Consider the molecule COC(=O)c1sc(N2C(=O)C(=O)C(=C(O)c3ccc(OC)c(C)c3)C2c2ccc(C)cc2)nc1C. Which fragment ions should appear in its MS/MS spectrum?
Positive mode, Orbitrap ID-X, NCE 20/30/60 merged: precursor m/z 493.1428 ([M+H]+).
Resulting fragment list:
91.0539 / 0.029
149.0595 / 1.000
225.1275 / 0.137
293.1175 / 0.539
493.1421 / 0.090
